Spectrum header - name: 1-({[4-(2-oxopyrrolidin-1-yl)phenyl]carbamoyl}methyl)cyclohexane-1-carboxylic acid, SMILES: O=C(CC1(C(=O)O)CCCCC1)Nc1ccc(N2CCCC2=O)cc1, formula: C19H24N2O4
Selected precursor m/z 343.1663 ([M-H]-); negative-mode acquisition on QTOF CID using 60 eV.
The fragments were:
[95.087, 3] C7H11-,[105.045, 5] C6H5N2-,[106.053, 16] C6H6N2-,[107.061, 2] C6H7N2-,[119.062, 7] C7H7N2-,[123.083, 4] C8H11O-,[133.041, 18] C7H5N2O-,[133.077, 3] C8H9N2-,[146.047, 2],[147.056, 5] C8H7N2O-,[174.078, 3],[175.087, 100] C10H11N2O-,[215.084, 3] C12H11N2O2-
